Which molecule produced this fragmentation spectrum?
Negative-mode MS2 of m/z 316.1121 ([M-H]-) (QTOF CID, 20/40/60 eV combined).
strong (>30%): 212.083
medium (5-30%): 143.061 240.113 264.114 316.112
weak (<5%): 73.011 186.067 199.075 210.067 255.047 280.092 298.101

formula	C16H19N3O2S
smiles	CC1CN(C(=O)c2cc(-c3ccccc3)[nH]n2)CCS(=O)C1
